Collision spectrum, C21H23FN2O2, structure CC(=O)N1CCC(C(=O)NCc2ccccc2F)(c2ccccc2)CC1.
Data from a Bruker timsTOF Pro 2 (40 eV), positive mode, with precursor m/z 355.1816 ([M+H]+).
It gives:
|M/Z|intensity [%]|
|-----|-----|
|202.123|100|
|160.113|71|
|143.086|68|
|131.086|29|
|72.045|17|
|128.063|15|
|109.046|10|
|91.055|3|
|115.054|2|
|173.096|2|
|158.098|2|
|127.055|2|
Ion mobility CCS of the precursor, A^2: 179.7
